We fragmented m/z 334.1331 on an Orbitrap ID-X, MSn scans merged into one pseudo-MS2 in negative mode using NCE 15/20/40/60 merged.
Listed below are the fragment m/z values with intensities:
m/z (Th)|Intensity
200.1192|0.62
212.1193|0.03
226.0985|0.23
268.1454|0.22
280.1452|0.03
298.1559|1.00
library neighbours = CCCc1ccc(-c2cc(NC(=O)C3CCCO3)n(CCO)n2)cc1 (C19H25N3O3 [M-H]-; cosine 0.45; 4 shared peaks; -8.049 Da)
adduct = [M+Cl]-
formula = C17H21N3O2
neutral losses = ClH (hydrogen chloride) to 298.1559
smiles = C1(C(=O)Nc2cc(-c3cc(C)c(C)cc3C)[nH]n2)CCOC1
name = N-[3-(2,4,5-trimethylphenyl)-1H-pyrazol-5-yl]oxolane-3-carboxamide
